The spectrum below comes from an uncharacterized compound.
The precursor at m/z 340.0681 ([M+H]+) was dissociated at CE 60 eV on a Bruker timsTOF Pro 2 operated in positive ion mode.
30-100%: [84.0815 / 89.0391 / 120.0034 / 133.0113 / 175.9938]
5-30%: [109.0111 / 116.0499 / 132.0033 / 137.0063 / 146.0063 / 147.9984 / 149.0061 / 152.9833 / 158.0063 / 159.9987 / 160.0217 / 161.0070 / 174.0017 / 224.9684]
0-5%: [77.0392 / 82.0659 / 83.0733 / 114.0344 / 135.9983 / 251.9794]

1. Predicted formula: C15H17NO4S2
2. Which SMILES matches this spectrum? COC(=O)c1sc2ccccc2c1S(=O)(=O)N1CCCCC1
3. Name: methyl 3-(piperidine-1-sulfonyl)-1-benzothiophene-2-carboxylate
